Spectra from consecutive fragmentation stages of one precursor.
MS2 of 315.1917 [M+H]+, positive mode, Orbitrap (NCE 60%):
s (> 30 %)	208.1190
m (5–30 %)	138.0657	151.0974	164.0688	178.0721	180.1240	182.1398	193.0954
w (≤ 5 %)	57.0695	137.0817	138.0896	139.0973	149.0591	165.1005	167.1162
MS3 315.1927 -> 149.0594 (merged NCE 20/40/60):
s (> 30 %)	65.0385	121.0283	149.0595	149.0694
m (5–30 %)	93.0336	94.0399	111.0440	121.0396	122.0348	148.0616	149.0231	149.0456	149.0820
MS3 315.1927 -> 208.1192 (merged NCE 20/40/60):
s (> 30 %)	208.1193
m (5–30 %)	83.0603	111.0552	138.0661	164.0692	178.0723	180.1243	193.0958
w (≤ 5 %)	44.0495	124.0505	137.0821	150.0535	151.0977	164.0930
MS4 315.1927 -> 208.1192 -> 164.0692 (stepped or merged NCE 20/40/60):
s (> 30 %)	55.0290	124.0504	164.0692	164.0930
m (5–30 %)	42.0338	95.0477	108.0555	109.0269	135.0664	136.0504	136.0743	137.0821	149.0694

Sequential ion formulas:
C16H23N6O+ -(C9H16N3)-> C7H7N3O+
C16H23N6O+ -(C7H9N)-> C9H14N5O+ -(C2H6N)-> C7H8N4O+
Formula	C16H22N6O
Smiles	Cc1ccccc1NC(=O)Nc1cnc(N(C)C)nc1N(C)C
